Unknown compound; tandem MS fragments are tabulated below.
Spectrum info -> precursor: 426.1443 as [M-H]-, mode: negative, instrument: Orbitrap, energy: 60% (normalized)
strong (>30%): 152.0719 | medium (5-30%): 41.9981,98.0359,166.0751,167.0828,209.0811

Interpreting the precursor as [M-H]- gives M = 426.1443 + 1.0073, i.e. 427.1516 Da.
Of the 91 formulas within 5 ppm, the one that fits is C20H21F4N3O3 (-0.8 ppm, RDBE 10).
Main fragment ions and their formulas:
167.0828 C8H11N2O2-, loss of C12H9F4NO
166.0751 C8H10N2O2-, loss of C12H10F4NO
152.0719 C8H10NO2-, loss of C12H10F4N2O
98.0359 C3H4N3O-, loss of C17H16F4O2
41.9981 CNO-, loss of C19H20F4N2O2; cyanate
Matched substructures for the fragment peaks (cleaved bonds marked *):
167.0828 *Nc1cc(C2CCOCC2)on1
166.0751 *Nc1cc(C2CCOCC2)on1
152.0719 *c1cc(C2CCOCC2)on1
Answer: 3-({1-[3-fluoro-5-(trifluoromethyl)phenyl]cyclopropyl}methyl)-1-[5-(oxan-4-yl)-1,2-oxazol-3-yl]urea; C20H21F4N3O3; O=C(NCC1(c2cc(F)cc(C(F)(F)F)c2)CC1)Nc1cc(C2CCOCC2)on1
